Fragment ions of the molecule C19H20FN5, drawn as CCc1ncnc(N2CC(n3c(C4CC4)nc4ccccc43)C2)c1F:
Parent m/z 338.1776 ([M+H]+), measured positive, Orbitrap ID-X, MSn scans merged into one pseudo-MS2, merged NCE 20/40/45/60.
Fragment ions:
strong (>30%): 338.177 [C19H21FN5+] 125.051 [C6H6FN2+] 180.093 [C9H11FN3+]
medium (5-30%): 170.072 51.023 71.029 165.070 185.107 [C12H13N2+] 98.040 142.077 [C6H9FN3+]
weak (<5%): 78.034 152.062 [C7H7FN3+] 56.049 [C3H6N+] 127.054 169.076 [C11H9N2+]
